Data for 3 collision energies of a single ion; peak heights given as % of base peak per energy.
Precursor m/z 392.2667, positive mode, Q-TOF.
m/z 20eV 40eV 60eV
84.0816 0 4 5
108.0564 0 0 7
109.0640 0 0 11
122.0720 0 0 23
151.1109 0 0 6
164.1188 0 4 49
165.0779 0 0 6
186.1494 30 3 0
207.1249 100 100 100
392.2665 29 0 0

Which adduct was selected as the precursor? [M+H]+
Based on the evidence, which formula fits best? C20H33N5O3
What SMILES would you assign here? O=C(NCCc1nnc2n1CCCCC2)N1CCC(OCC2CCCO2)CC1
